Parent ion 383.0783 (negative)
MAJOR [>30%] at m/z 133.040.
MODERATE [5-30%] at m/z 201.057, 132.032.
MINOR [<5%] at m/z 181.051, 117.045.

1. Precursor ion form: [M-H]-
2. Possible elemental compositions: C13H16N6O6S (+1.0 ppm), C15H17ClF4N2O3 (-2.1 ppm), C11H23Cl2FN2O7 (-2.8 ppm), C14H9FN10O3 (+3.3 ppm), C18H13FN4O5 (-3.7 ppm); 91 CHNOPSFCl formulas within 5 ppm
3. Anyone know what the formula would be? C18H13FN4O5
4. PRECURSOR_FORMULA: C18H12FN4O5-
5. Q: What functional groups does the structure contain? carboxylic acid, phenol, aniline nitrogen, benzene ring, pyrimidine, aryl fluoride
6. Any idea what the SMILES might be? O=C(O)c1ccc(Nc2nc(Nc3ccc(O)c(C(=O)O)c3)ncc2F)cc1
7. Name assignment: 5-((4-(4-Carboxyanilino)-5-fluoropyrimidin-2-yl)amino)-2-hydroxybenzoic acid
8. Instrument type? Orbitrap ID-X
9. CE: 60% (normalized)
